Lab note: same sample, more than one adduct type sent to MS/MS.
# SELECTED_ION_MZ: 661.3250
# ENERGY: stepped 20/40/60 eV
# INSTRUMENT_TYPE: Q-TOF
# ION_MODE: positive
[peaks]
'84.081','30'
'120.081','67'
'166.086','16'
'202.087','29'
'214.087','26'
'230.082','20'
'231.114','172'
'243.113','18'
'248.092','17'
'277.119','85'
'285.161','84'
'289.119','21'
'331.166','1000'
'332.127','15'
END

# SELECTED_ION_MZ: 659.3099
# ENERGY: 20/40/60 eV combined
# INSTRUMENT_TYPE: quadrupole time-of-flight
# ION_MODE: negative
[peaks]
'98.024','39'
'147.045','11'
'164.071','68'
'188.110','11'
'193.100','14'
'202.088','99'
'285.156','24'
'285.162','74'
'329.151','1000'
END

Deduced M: 330.1589 from 661.3250 as [2M+H]+; 330.1586 from 659.3099 as [2M-H]-.
Deduce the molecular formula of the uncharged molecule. C18H22N2O4. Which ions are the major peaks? from the [2M+H]+ precursor, 331.166 C18H23N2O4+; 285.161 C17H21N2O2+; 277.119 C14H17N2O4+; 231.114 C13H15N2O2+; 120.081 C8H10N+. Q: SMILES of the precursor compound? O=C(NC(Cc1ccccc1)C(=O)O)C1CC(=O)N(CC2CC2)C1.
